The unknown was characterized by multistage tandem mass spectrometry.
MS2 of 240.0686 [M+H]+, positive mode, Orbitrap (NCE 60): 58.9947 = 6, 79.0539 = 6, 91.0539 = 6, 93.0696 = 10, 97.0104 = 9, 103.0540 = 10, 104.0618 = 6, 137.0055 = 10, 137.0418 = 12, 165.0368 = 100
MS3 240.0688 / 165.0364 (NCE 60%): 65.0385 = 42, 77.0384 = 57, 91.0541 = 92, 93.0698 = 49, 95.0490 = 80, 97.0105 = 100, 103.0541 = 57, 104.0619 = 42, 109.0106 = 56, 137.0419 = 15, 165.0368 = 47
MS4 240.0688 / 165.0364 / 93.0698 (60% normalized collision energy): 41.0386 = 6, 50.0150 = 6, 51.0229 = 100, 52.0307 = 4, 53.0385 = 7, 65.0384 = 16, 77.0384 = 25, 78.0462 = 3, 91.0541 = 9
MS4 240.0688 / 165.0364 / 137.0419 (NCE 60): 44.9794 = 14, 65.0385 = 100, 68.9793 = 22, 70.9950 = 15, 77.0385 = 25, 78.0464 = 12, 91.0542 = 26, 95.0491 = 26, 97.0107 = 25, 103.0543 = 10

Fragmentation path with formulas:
C11H14NO3S+, minus C2H5NO2 gives C9H9OS+, minus CO gives C8H9S+
MolecularFormula: C11H13NO3S. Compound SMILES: O=C(O)CNC(=O)c1cc2c(s1)CCCC2.
